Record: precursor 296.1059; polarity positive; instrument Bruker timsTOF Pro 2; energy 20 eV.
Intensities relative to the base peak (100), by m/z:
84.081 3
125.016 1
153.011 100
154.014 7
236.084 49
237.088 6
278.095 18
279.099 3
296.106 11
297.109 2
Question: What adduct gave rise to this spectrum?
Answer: [M+H]+
Question: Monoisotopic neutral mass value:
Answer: 295.0975
Question: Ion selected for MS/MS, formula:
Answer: C15H19ClNO3+
Question: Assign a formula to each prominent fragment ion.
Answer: 278.095 C15H17ClNO2+; 236.084 C13H15ClNO+; 153.011 C8H6ClO+
Question: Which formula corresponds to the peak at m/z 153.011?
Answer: C8H6ClO+
Question: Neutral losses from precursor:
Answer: H2O (water) to 278.095; C2H4O2 (acetic acid) to 236.084
Question: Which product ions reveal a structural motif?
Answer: 84.081 = tetrahydropyridinium (piperidine type)
Question: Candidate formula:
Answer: C15H18ClNO3
Question: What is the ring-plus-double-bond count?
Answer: 7
Question: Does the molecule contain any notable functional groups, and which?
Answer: carboxylic acid, amide, benzene ring, piperidine, aryl chloride
Question: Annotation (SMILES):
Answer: Cc1cccc(C(=O)N2CCCCC2CC(=O)O)c1Cl
